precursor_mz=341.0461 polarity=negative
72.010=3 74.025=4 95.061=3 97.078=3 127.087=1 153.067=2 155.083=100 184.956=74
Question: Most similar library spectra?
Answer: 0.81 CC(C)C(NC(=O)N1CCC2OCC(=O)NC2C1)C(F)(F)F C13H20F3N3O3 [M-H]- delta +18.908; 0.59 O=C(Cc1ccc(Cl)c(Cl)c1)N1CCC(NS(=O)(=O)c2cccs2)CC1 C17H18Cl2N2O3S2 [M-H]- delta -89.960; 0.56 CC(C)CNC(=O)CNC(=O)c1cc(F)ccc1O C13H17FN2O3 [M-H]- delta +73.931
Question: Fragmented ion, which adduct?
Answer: [M-H]-
Question: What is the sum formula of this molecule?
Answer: C15H16Cl2N2O3
Question: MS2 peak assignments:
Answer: 184.956 C8H3Cl2O-; 155.083 C7H11N2O2-; 74.025 C2H4NO2-
Question: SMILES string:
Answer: O=C1COC2CCN(C(=O)Cc3ccc(Cl)c(Cl)c3)CC2N1
Question: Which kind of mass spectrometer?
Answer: Bruker timsTOF Pro 2
Question: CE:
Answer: 40 eV
Question: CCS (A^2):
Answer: 179.7
